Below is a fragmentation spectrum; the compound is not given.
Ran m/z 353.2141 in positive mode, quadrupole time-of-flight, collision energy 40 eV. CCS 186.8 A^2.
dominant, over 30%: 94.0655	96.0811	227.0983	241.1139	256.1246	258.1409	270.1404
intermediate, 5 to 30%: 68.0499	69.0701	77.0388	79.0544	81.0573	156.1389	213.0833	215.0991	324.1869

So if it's [M+H]+, the molecule itself is 353.2141 - 1.0073 = 352.2068 Da.
Accurate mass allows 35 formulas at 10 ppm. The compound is C21H25FN4 (+1.4 ppm, 11 rings plus double bonds).
Fragment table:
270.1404 C16H17FN3+, loss of C5H9N
258.1409 C15H17FN3+, loss of C6H9N
256.1246 C15H15FN3+, loss of C6H11N
241.1139 C15H14FN2+, loss of C6H12N2
227.0983 C14H12FN2+, loss of C7H14N2
215.0991 C13H12FN2+, loss of C8H14N2
96.0811 C6H10N+, loss of C15H16FN3
94.0655 C6H8N+, loss of C15H18FN3
79.0544 C6H7+, loss of C15H19FN4
Fragmentation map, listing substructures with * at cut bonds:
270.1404 *CN1CCC(c2nccc(-c3ccc(F)cc3)n2)CC1
258.1409 *N1CCC(c2nccc(-c3ccc(F)cc3)n2)CC1
256.1246 *N1CCC(c2nccc(-c3ccc(F)cc3)n2)CC1
241.1139 *CCC(CC*)c1nccc(-c2ccc(F)cc2)n1
Compound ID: 1-({4-[4-(4-fluorophenyl)pyrimidin-2-yl]piperidin-1-yl}methyl)-3-azabicyclo[3.1.0]hexane; molecular formula C21H25FN4; SMILES Fc1ccc(-c2ccnc(C3CCN(CC45CNCC4C5)CC3)n2)cc1
